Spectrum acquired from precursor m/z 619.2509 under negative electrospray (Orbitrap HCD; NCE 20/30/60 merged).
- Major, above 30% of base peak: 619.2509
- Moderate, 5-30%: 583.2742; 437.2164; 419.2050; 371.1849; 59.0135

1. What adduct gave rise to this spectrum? [M+Cl]-
2. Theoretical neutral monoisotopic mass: 584.2833
3. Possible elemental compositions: C24H38F2N10O3S (-0.4 ppm), C27H46F2O9S (-2.7 ppm), C29H44O12 (-3.0 ppm), C26H47ClF2N4O2S2 (+3.1 ppm), C23H46Cl2N8O3S (+4.2 ppm); 220 CHNOPSFCl formulas within 5 ppm
4. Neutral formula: C29H44O12
5. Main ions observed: 583.2742 C29H43O12-; 437.2164 C23H33O8-; 59.0135 C2H3O2-
6. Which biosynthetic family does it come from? Terpenoids; Steroids; Cardenolides
7. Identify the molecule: ouabain
8. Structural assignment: CC1OC(OC2CC(O)C3(CO)C4C(O)CC5(C)C(C6=CC(=O)OC6)CCC5(O)C4CCC3(O)C2)C(O)C(O)C1O
9. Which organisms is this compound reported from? Strophanthus kombe, Strophanthus gratus, among others
